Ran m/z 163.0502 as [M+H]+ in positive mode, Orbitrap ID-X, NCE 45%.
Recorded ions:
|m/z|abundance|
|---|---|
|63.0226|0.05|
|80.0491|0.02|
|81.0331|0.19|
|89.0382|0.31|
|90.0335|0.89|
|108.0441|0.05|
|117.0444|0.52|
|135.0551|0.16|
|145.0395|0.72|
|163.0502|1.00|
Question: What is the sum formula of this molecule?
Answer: C8H6N2O2
Question: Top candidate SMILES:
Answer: O=C(O)c1n[nH]c2ccccc12
Question: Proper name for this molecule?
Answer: Indazole-3-carboxylic acid
